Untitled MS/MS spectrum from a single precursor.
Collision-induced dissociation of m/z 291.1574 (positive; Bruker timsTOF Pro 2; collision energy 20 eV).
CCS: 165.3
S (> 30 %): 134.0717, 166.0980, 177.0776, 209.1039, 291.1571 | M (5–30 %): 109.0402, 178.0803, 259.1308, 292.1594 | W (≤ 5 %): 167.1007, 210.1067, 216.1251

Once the [M+H]+ adduct is accounted for, M = 291.1574 - 1.0073 = 290.1501 Da.
Formula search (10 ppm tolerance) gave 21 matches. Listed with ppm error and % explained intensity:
C10H19FN6O3 -0.5 ppm, 19%
C13H18N6O2 +3.4 ppm, 92%
C13H26N2OS2 +5.1 ppm, 25%
C8H19ClN10 +6.4 ppm, 54%
C10H22N6O2S -8.2 ppm, 21%
Since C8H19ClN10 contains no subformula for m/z 259.1308, and C13H18N6O2 yields C12H15N6O+, the latter is preferred.
The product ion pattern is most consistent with C13H18N6O2 (mass error +3.4 ppm, RDBE 8).
Main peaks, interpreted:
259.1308 C12H15N6O+, loss of methanol (CH4O)
166.0980 C8H12N3O+, loss of C5H7N3O
134.0717 C7H8N3+, loss of C6H11N3O2
109.0402 C5H5N2O+, loss of C8H14N4O
Result: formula C13H18N6O2, SMILES COCc1nc2n(n1)CCCC2Nc1nc(C2CC2)no1
